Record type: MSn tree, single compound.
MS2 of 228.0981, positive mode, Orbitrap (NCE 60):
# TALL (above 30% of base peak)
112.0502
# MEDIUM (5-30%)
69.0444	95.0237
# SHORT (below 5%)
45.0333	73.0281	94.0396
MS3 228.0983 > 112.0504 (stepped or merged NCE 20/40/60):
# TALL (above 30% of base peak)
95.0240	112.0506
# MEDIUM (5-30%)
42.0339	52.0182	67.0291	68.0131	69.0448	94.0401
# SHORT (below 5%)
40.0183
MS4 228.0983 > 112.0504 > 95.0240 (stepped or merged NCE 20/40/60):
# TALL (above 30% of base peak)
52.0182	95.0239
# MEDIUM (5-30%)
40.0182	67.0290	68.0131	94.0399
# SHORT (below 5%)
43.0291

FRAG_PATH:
C9H14N3O4+ -(C5H8O3)-> C4H6N3O+ -(H3N)-> C4H3N2O+
adduct: [M+H]+
formula: C9H13N3O4
class: Pyrimidine 2-deoxyribonucleosides
smiles: Nc1ccn(C2CC(O)C(CO)O2)c(=O)n1
